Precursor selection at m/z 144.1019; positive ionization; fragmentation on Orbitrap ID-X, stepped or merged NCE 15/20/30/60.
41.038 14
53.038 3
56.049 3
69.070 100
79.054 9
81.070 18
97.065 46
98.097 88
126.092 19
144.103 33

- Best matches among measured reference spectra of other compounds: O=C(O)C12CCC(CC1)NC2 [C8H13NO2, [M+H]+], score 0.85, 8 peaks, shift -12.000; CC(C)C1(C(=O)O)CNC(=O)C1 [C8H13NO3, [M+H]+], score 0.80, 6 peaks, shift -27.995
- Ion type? [M+H]+
- Formulas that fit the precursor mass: C7H13NO2 (0.0 ppm)
- Composition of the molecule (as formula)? C7H13NO2
- Assigned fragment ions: 126.092 C7H12NO+; 98.097 C6H12N+; 97.065 C6H9O+; 81.070 C6H9+; 79.054 C6H7+; 69.070 C5H9+; 41.038 C3H5+
- Neutral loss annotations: H2O (water) to 126.092, CH2O2 (formic acid (or H2O + CO)) to 98.097
- Functional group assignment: carboxylic acid; primary amine
- Give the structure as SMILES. NCC1(C(=O)O)CCCC1
